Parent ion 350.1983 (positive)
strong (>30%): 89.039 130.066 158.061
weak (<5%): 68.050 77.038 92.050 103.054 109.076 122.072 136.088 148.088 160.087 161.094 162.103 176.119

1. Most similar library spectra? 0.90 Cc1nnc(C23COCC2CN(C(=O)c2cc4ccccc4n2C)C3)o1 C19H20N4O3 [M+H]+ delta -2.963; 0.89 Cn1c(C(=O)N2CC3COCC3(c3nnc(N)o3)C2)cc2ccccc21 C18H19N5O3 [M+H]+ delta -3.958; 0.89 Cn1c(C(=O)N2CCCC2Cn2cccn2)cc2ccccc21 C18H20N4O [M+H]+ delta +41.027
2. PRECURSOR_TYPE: [M+H]+
3. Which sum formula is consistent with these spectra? C20H23N5O
4. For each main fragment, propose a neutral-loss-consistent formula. 176.119 C10H14N3+; 158.061 C10H8NO+; 148.088 C8H10N3+; 130.066 C9H8N+
5. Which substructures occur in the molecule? amide, benzene ring, indole, piperidine
6. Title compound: 2-[4-(5-cyclopropyl-1H-1,2,4-triazol-3-yl)piperidine-1-carbonyl]-1-methyl-1H-indole
7. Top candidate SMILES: Cn1c(C(=O)N2CCC(c3n[nH]c(C4CC4)n3)CC2)cc2ccccc21
8. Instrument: Bruker timsTOF Pro 2
9. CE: 60 eV
10. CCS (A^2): 186.1
